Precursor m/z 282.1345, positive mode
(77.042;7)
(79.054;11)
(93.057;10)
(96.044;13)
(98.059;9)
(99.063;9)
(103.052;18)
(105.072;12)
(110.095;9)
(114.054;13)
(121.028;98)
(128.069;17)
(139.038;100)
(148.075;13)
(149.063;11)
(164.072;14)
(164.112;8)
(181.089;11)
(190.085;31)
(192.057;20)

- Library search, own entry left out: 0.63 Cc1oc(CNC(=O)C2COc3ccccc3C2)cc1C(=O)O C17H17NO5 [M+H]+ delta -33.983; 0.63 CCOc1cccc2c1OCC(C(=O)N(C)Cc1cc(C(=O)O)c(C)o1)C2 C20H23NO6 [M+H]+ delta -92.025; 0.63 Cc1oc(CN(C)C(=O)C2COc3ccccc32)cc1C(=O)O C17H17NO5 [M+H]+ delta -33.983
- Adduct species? [M+H]+
- MONOISOTOPIC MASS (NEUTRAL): 281.1263
- What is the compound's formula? C14H19NO5
- Proposed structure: c1c(CN(C)C(=O)C2CC2OCC)oc(C)c1C(=O)O
- Instrument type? Bruker timsTOF Pro 2
- CE: 40 eV
- Collision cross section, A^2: 166.1
